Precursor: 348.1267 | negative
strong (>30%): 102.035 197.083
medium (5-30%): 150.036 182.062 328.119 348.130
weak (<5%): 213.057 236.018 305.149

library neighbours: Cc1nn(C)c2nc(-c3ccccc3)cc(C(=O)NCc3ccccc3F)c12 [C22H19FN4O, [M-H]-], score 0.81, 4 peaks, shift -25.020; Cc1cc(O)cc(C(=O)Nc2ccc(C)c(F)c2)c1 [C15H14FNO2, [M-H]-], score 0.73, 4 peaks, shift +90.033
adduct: [M-H]-
candidate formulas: C19H16FN5O (+0.3 ppm), C9H22F2N5O5P (+3.8 ppm), C16H22F3NO2S (+4.7 ppm); 63 CHNOPSFCl formulas within 10 ppm
formula: C19H16FN5O
fragments: 197.083 C11H9N4-; 150.036 C8H5FNO-; 102.035 C7H4N-
smiles: Cc1nnc(-c2cccc(C#N)c2)n1CC(=O)NCc1ccccc1F
name: 2-[3-(3-cyanophenyl)-5-methyl-4H-1,2,4-triazol-4-yl]-N-[(2-fluorophenyl)methyl]acetamide
instrument: Bruker timsTOF Pro 2
collision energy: 20 eV
ccs: 201.2
